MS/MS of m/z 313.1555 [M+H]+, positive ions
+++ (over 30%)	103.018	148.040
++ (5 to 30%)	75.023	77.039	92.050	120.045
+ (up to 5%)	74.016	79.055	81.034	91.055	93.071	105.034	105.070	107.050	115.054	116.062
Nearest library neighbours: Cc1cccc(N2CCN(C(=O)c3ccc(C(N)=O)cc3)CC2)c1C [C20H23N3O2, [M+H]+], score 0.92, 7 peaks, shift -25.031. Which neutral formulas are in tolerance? C11H26ClN4O2P (+0.1 ppm), C15H21FN2O4 (-1.0 ppm), C18H20N2O3 (+2.7 ppm), C8H18F2N8O3 (+3.9 ppm), C16H17FN6 (-5.3 ppm); 36 CHNOPSFCl formulas within 10 ppm. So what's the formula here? C18H20N2O3. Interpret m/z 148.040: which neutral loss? C10H15NO. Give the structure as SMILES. CC1CCN(C(=O)c2ccc(C(N)=O)cc2)C(c2ccco2)C1. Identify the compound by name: 4-[2-(furan-2-yl)-4-methylpiperidine-1-carbonyl]benzamide. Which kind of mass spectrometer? Bruker timsTOF Pro 2. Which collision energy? 60 eV. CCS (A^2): 176.9.
